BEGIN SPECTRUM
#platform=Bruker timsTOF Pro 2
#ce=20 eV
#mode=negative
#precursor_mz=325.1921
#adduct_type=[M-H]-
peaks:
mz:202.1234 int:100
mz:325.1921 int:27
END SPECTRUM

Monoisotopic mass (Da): 326.1994. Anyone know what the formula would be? C20H26N2O2. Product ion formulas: 202.1234 C13H16NO-. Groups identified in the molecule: amide; benzene ring. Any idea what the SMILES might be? CCc1onc(C)c1CNC(=O)C1CCCCC1c1ccccc1.
